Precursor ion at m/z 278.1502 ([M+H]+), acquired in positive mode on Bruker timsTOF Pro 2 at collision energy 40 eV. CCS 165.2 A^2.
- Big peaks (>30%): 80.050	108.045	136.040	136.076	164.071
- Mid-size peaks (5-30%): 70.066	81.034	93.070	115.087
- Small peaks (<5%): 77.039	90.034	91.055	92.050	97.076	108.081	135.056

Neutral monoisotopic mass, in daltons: 277.1426
What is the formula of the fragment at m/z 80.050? C5H6N+
What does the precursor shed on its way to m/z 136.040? C7H14N2O
What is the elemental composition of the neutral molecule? C14H19N3O3
What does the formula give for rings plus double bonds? 7
Compound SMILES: CCOc1cccc(CC(=O)NC2CCCNC2=O)n1
Compound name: 2-(6-ethoxypyridin-2-yl)-N-(2-oxopiperidin-3-yl)acetamide
